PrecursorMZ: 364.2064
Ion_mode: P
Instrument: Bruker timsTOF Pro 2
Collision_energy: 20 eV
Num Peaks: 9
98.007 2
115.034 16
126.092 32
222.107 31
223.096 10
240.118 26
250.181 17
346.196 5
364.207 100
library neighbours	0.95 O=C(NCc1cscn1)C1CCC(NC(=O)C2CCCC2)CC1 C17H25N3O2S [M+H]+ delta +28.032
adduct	[M+H]+
formula	C19H29N3O2S
fragments	250.181 C15H24NO2+, 240.118 C11H18N3OS+, 222.107 C11H16N3S+, 126.092 C7H12NO+, 115.034 C4H7N2S+
groups	amide, thiazole
smiles	O=C(CC1CCCCC1)NC1CCC(C(=O)NCc2cscn2)CC1
name	4-(2-cyclohexylacetamido)-N-[(1,3-thiazol-4-yl)methyl]cyclohexane-1-carboxamide
